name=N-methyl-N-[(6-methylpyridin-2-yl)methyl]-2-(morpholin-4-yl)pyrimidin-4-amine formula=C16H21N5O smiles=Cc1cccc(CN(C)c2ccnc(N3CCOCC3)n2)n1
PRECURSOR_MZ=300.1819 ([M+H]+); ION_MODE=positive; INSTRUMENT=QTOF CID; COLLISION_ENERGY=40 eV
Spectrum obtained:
+++ > 30 %: 106.0662 [C7H8N+], 149.0833 [C7H9N4+], 163.0987 [C8H11N4+], 193.1094 [C9H13N4O+], 256.1570 [C14H18N5+], 300.1830 [C16H22N5O+]
++ 5–30 %: 242.1311
CCS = 172.3
